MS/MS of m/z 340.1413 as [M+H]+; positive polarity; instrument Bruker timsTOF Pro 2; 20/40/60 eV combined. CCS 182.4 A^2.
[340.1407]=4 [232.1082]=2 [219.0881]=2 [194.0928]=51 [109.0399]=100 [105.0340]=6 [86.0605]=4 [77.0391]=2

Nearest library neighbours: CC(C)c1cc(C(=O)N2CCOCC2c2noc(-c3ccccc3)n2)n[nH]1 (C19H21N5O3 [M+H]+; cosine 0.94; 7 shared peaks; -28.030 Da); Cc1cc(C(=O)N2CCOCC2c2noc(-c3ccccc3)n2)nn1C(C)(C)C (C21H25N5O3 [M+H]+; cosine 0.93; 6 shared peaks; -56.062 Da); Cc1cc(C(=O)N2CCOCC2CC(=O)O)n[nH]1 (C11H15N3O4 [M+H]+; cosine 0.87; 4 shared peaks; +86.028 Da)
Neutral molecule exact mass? 339.1331
Formulas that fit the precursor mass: C11H23Cl2N7O (-0.3 ppm), C17H17N5O3 (+2.6 ppm), C13H25NO7S (-3.4 ppm); 47 CHNOPSFCl formulas within 10 ppm
Which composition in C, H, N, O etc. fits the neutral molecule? C17H17N5O3
Calculated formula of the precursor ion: C17H18N5O3+
Number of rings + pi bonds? 12
Putative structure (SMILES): Cc1cc(C(=O)N2CCOCC2c2noc(-c3ccccc3)n2)[nH]n1
